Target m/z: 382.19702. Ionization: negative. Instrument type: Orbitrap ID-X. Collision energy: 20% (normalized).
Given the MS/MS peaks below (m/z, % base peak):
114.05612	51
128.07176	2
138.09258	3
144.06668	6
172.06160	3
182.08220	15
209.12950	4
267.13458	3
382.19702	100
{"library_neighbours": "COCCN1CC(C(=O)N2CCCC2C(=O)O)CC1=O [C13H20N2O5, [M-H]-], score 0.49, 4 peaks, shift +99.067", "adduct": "[M-H]-", "formula": "C18H29N3O6", "fragments": "267.13458 C13H19N2O4-; 209.12950 C11H17N2O2-; 182.08220 C9H12NO3-; 144.06668 C6H10NO3-; 114.05612 C5H8NO2-", "smiles": "CCCNC(=O)C1OC1C(=O)NC(C(=O)N1CCCC1C(=O)O)C(C)CC"}
